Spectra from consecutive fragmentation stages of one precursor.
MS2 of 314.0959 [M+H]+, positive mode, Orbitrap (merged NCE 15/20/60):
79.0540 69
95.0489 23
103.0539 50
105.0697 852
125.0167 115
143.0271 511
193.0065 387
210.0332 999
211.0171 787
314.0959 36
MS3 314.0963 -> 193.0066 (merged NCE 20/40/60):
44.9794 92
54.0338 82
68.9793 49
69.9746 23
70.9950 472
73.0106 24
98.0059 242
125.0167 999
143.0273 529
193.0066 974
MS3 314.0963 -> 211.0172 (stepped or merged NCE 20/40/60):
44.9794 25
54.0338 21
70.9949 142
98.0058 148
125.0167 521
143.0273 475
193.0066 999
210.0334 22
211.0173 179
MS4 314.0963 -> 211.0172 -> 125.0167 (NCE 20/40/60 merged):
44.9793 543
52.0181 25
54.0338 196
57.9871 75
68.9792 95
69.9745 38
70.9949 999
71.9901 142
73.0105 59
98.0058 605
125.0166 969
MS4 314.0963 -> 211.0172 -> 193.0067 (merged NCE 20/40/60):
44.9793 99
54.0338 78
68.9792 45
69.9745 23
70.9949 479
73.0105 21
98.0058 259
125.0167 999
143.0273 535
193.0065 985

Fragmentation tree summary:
C16H16N3O2S+ -(C8H11N)-> C8H5N2O2S+
formula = C16H15N3O2S
smiles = Cc1csc2ncc(C(=O)NC(C)c3ccccc3)c(=O)n12
